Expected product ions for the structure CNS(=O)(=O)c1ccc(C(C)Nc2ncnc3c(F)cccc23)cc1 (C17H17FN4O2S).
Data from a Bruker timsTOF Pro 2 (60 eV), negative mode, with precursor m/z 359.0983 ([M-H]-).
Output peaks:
**strong (over 30%)** 246.0672	266.0723
**medium (5 to 30%)** 118.0296	142.0409 [C8H4N3-]	160.0333 [C8H3FN3-]
**weak (up to 5%)** 251.0469
Collision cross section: 190.3
